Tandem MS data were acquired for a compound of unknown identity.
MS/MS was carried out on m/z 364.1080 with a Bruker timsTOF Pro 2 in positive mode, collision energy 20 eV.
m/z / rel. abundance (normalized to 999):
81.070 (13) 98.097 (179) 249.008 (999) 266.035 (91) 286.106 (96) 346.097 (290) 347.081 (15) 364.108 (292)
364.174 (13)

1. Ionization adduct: [M+H]+
2. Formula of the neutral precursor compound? C15H17N5O4S
3. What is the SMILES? O=C(NC1CCCCC1O)c1ccc2c(c1)S(=O)(=O)Nc1ncnn1-2
